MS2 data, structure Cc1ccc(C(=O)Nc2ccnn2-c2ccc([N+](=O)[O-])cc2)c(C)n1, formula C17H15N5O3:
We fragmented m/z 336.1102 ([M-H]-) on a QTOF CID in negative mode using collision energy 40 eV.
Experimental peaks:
peaks:
- [106.066, 105]
- [108.022, 114]
- [118.030, 75]
- [122.024, 25]
- [137.035, 79]
- [138.020, 999]
- [145.041, 50]
- [156.032, 53]
- [162.030, 25]
- [172.052, 373]
- [183.043, 63]
- [186.030, 242]
- [188.047, 29]
- [198.067, 36]
- [202.050, 352]
- [203.057, 285]
- [229.037, 108]
- [270.091, 42]
- [336.111, 191]
Ion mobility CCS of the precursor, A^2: 180.5
